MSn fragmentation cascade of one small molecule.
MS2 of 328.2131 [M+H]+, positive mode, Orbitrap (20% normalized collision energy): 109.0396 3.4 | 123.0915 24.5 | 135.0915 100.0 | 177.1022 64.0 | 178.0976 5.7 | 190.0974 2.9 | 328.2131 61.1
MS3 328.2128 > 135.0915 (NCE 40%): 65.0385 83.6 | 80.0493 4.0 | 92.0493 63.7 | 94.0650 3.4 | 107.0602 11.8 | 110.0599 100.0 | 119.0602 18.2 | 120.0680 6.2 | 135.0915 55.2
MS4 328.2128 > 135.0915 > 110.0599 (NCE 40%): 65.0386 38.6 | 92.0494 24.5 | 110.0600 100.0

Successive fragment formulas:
C18H26N5O+ -(C10H15N3O)-> C8H11N2+
FORMULA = C18H25N5O
SMILES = Cc1c(C(=O)NCc2ncccc2N(C)C)cnn1C1CCCC1
